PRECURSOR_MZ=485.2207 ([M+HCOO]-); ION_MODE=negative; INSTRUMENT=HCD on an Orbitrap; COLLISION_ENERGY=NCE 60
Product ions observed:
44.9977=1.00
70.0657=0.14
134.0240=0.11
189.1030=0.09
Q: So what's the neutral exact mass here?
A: 440.2224
Q: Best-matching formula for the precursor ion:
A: C25H30FN4O5-
Q: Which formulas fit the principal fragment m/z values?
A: 189.1030 C11H13N2O-, 70.0657 C4H8N-
Q: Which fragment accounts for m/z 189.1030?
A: C11H13N2O-
Q: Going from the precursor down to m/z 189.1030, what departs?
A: C14H17FN2O4
Q: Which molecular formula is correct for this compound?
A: C24H29FN4O3
Q: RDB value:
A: 12
Q: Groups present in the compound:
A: lactam, methoxy, tertiary amine, urea, benzene ring, aryl fluoride
Q: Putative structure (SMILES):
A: COc1ccc(NC(=O)N2CCCN(C3CCN(Cc4ccc(F)cc4)C3=O)CC2)cc1
Q: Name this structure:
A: 4-{1-[(4-FLUOROPHENYL)METHYL]-2-OXOPYRROLIDIN-3-YL}-N-(4-METHOXYPHENYL)-1,4-DIAZEPANE-1-CARBOXAMIDE
